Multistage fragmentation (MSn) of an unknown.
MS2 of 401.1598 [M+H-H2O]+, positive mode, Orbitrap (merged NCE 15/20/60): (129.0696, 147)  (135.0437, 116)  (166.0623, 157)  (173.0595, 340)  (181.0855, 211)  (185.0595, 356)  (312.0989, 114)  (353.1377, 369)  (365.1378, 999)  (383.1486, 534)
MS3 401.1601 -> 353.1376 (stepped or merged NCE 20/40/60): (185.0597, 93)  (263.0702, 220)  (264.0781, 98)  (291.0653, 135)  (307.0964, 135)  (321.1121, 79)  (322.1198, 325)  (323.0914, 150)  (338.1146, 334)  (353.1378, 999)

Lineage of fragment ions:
C22H25O7+ -(CH4O2)-> C21H21O5+
Which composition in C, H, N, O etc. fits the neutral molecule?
C22H26O8
Write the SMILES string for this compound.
OC1c2cc3c(cc2C(c2cc(OC)c(OC)c(OC)c2)C(CO)C1CO)OCO3
Compound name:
Picropodophyllol
